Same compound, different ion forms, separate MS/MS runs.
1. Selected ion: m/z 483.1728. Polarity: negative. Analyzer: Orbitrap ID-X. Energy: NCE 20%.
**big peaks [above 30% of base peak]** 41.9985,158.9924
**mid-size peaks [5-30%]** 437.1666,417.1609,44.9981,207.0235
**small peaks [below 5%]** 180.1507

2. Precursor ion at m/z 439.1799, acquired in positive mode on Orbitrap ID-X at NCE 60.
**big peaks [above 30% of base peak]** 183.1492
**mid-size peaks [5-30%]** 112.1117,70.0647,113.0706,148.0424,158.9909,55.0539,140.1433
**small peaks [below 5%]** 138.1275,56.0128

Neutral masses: 438.1746 from 483.1728 as [M+HCOO]-, 438.1726 from 439.1799 as [M+H]+.
Question: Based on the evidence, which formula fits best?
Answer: C20H27FN4O4S
Question: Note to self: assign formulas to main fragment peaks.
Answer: from the [M+H]+ precursor, 183.1492 C10H19N2O+, 158.9909 C6H4FO2S+, 113.0706 C5H9N2O+, 112.1117 C7H14N+, 70.0647 C4H8N+
Question: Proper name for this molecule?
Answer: 3-[2-(4-FLUOROBENZENESULFONYL)ETHYL]-N-[3-(3-METHYLPIPERIDIN-1-YL)PROPYL]-1,2,4-OXADIAZOLE-5-CARBOXAMIDE
Question: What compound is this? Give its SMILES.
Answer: CC1CCCN(CCCNC(=O)c2nc(CCS(=O)(=O)c3ccc(F)cc3)no2)C1
